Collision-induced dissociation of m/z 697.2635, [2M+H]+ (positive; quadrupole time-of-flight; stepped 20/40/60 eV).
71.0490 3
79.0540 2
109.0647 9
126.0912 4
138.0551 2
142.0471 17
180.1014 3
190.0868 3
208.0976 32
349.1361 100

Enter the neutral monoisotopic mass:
348.1285
Formula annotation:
C18H18F2N2O3
Product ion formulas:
349.1361 C18H19F2N2O3+, 126.0912 C7H12NO+, 109.0647 C7H9O+
Annotated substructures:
amide, lactam, benzene ring, aryl fluoride, alkyne
Structure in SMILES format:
C#CC(NC(=O)C1CC(=O)N(c2ccc(F)c(F)c2)C1)C1CCCO1
Putative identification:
1-(3,4-difluorophenyl)-5-oxo-N-[1-(oxolan-2-yl)prop-2-yn-1-yl]pyrrolidine-3-carboxamide
